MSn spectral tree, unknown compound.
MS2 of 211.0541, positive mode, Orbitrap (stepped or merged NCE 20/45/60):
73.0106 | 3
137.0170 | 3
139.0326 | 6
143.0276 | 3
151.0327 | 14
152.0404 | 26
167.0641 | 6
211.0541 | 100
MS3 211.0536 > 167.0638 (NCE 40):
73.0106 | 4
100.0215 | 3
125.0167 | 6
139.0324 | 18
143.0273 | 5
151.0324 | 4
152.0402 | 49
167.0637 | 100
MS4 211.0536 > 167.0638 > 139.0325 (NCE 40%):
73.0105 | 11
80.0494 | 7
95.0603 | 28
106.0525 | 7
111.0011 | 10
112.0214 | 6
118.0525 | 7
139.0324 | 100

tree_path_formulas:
C9H11N2O2S+ -(CO2)-> C8H11N2S+ -(C2H4)-> C6H7N2S+
Which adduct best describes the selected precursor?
[M+H]+
Predicted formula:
C9H10N2O2S
In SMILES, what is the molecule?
CCc1nc2sc(C)cn2c1C(=O)O
